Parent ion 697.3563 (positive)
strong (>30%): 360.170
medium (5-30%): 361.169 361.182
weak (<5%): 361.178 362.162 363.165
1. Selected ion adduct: [2M+Na]+
2. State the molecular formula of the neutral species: C17H27N3O2S
3. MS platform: Bruker timsTOF Pro 2
4. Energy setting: 20/40/60 eV combined
5. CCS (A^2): 252.7
